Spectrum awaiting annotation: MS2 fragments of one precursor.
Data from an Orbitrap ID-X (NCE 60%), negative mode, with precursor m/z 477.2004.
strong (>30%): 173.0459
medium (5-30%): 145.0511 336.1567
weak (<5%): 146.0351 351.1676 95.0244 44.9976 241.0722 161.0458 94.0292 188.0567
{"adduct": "[M+HCOO]-", "neutral_mass": "432.2022", "precursor_ion": "C23H25N8O4-", "fragments": "336.1567 C17H18N7O-", "formula": "C22H24N8O2", "rdbe": "15", "groups": "amide; aniline nitrogen; pyridine; piperazine; furan", "smiles": "O=C(CCc1nnc2ccc(NCc3ccco3)nn12)N1CCN(c2ccccn2)CC1"}
